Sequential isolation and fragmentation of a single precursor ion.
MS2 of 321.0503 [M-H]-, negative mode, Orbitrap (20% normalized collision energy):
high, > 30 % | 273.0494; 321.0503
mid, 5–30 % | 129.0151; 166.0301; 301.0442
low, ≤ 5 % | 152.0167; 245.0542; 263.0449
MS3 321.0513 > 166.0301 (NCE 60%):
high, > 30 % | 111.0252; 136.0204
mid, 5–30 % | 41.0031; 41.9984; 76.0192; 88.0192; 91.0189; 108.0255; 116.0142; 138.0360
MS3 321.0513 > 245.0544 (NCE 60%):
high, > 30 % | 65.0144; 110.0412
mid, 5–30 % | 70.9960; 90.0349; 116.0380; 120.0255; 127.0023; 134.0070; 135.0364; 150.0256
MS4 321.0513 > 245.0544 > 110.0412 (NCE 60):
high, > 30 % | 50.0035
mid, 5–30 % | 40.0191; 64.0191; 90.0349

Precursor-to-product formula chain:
C15H11F2N2O2S- -(C2HFO2)-> C13H10FN2S-
Proposed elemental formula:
C15H12F2N2O2S
Can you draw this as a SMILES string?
Cc1sc(NC(=O)COc2ccc(F)cc2F)c(C#N)c1C
